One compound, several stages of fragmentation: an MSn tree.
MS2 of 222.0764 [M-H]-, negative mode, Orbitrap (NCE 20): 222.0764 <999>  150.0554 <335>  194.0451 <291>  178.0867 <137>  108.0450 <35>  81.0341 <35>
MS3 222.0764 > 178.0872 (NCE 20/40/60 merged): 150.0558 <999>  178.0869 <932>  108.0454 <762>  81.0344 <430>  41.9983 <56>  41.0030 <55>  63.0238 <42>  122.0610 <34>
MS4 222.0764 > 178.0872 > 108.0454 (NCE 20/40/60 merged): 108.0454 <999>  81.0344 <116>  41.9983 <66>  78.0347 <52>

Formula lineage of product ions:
C11H12NO4- -(CO2)-> C10H12NO2- -(C4H6O)-> C6H6NO-
Question: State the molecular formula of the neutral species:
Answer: C11H13NO4
Question: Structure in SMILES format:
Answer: Cc1occc1C(=O)NC1(C(=O)O)CCC1
